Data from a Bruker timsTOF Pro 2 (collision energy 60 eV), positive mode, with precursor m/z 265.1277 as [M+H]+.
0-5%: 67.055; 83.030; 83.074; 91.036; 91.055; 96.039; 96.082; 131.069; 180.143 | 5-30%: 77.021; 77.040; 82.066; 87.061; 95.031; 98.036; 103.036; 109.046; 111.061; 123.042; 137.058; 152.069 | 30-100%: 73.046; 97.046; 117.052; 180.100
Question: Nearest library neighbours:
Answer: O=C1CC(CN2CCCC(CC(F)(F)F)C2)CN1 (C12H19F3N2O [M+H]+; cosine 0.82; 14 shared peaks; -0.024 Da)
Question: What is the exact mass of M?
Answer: 264.1198
Question: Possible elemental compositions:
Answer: C11H20O7 (-1.8 ppm), C10H15F3N4O (+2.4 ppm), C8H12N10O (+3.3 ppm), C15H20O2S (+7.7 ppm); 13 CHNOPSFCl formulas within 10 ppm
Question: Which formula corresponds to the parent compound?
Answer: C10H15F3N4O
Question: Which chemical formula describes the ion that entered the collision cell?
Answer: C10H16F3N4O+
Question: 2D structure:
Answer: n1c(CN2CCCC(CC(F)(F)F)C2)[nH][nH]c1=O
